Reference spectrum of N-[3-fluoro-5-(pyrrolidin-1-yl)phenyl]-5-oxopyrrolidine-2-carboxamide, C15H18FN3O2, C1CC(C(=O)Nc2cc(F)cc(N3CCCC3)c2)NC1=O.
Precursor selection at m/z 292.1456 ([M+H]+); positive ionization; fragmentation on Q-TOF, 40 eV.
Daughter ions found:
strong (>30%): 84.046 [C4H6NO+] 181.115 [C10H14FN2+]
medium (5-30%): 139.068 [C7H8FN2+] 164.088 [C10H11FN+] 179.098 [C10H12FN2+] 247.125 [C14H16FN2O+]
weak (<5%): 161.108 [C10H13N2+] 219.131 [C13H16FN2+]
Collision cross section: 177.7
